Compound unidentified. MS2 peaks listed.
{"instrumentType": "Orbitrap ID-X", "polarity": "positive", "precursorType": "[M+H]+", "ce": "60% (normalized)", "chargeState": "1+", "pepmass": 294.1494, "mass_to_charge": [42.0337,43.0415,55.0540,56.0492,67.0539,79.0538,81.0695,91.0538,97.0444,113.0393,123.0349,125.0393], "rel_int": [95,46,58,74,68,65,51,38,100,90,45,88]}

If [M+H]+ is correct, the neutral compound is 294.1494 - 1.0073 = 293.1421 Da.
We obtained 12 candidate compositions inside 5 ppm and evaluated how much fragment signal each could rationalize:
C11H21ClFN5O +0.9 ppm, 79%
C10H21FN5O2P +1.5 ppm, 94%
C16H20FNO3 -2.0 ppm, 94%
C9H17F2N7O2 +3.2 ppm, 94%
C9H20FN7OS -4.4 ppm, 94%
Coverage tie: C16H20FNO3 and C9H17F2N7O2. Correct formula C16H20FNO3, mass error -2.0 ppm, RDBE 7.
With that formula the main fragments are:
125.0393 C7H6FO+, loss of C9H15NO2
113.0393 C6H6FO+, loss of C10H15NO2
97.0444 C6H6F+, loss of C10H15NO3
56.0492 C3H6N+, loss of C13H15FO3
42.0337 C2H4N+, loss of C14H17FO3
With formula C16H20FNO3, the structure that explains the spectrum is O=C(COc1cccc(F)c1)N1CC(C2CCOCC2)C1.
